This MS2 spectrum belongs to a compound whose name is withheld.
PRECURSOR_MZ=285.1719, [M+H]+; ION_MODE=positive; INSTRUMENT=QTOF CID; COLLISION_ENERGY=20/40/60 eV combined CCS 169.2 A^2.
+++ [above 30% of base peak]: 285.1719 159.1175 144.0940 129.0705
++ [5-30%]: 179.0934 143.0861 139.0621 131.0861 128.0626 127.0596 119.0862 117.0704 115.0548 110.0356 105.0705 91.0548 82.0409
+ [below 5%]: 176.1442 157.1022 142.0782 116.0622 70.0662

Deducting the [M+H]+ adduct from the precursor gives 285.1719 - 1.0073 = 284.1646 Da.
Filtering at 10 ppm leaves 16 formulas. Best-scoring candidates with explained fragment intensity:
C13H21FN4O2 -0.8 ppm, 75%
C14H25N2O2P -2.6 ppm, 57%
C16H20N4O +3.2 ppm, 92%
C9H17FN10 +8.6 ppm, 80%
C13H24N4OS -8.7 ppm, 69%
Flag: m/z 110.0356 has no C9H17FN10-derived formula; C16H20N4O gives C4H4N3O+.
Fragment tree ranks C16H20N4O first (+3.2 ppm, RDBE 9).
Peak-by-peak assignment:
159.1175 C12H15+, loss of C4H6N4O
144.0940 C11H12+, loss of C5H9N4O
131.0861 C10H11+, loss of C6H10N4O
129.0705 C10H9+, loss of C6H12N4O
128.0626 C10H8+, loss of C6H13N4O
119.0862 C9H11+, loss of C7H10N4O
110.0356 C4H4N3O+, loss of C12H17N
105.0705 C8H9+, loss of C8H12N4O
82.0409 C3H4N3+, loss of C13H17NO
The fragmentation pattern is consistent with Cc1ccc(C2CCCN2C(=O)Cc2nc[nH]n2)cc1C, formula C16H20N4O.
